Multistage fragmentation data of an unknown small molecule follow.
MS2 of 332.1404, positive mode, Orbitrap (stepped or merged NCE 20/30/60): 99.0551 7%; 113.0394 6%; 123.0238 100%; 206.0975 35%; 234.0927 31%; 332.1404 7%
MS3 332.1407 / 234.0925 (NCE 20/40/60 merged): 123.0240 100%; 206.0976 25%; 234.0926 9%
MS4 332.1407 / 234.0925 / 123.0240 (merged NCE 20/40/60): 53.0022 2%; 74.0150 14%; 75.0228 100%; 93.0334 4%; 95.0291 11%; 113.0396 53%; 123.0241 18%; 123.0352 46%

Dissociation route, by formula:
C17H19FN3O3+, minus C4H6N2O gives C13H13FNO2+, minus C6H9NO gives C7H4FO+
1. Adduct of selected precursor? [M+H]+
2. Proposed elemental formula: C17H18FN3O3
3. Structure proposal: Cc1cc(NC(=O)C2CCN(C(=O)c3ccccc3F)CC2)no1
4. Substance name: 1-(2-fluorobenzoyl)-N-(5-methyl-1,2-oxazol-3-yl)piperidine-4-carboxamide
